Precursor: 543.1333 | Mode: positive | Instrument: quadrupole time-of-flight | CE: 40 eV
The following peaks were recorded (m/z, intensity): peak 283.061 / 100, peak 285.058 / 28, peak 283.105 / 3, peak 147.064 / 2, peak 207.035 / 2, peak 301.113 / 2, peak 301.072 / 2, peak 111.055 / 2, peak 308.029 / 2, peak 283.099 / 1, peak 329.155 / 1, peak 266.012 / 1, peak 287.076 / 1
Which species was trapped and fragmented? [2M+Na]+. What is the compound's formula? C14H13ClN2O. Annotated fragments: 283.061 C14H13ClN2NaO+. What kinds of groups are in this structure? amide, aniline nitrogen, benzene ring, aryl chloride. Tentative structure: NC(=O)c1ccc(NCc2ccc(Cl)cc2)cc1. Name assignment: 4-{[(4-chlorophenyl)methyl]amino}benzamide.
